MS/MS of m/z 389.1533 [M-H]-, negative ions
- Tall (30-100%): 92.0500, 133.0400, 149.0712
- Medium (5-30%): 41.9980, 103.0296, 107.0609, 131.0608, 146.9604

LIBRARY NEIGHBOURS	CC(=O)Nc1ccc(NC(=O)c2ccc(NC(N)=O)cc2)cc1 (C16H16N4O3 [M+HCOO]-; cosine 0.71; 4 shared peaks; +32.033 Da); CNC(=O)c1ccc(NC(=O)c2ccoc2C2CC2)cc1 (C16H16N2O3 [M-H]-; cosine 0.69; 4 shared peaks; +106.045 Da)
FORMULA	C21H19FN6O
NAME	3-{[2-(4-FLUOROPHENYL)IMIDAZO[1,2-A]PYRAZIN-3-YL]AMINO}-N-[(PYRIDIN-2-YL)METHYL]PROPANAMIDE
SMILES	O=C(CCNc1c(-c2ccc(F)cc2)nc2cnccn12)NCc1ccccn1
INSTRUMENT	Orbitrap ID-X
COLLISION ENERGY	NCE 60%
